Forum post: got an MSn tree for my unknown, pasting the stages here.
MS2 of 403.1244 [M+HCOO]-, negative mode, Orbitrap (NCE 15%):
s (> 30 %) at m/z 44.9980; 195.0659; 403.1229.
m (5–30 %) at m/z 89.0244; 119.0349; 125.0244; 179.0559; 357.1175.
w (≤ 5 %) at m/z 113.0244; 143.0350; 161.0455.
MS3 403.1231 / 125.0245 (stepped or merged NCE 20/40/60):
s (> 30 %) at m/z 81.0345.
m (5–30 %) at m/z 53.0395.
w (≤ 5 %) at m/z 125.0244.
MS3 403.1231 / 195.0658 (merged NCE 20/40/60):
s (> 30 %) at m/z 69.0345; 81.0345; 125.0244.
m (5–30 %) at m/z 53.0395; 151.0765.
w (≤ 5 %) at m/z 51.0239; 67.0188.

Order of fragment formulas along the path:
C17H23O11-, minus C11H18O8 gives C6H5O3-
C17H23O11-, minus C7H12O7 gives C10H11O4-
Formula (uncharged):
C16H22O9
So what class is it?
Organooxygen compounds / Carbohydrates and carbohydrate conjugates
Identify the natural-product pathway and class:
Terpenoids / Monoterpenoids
Please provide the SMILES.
C=CC1C(OC2OC(CO)C(O)C(O)C2O)OC=C2C(=O)OCCC21
Assigned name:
Sweroside
Which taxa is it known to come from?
Swertia japonica, Lonicera japonica, Gentiana lutea, among others
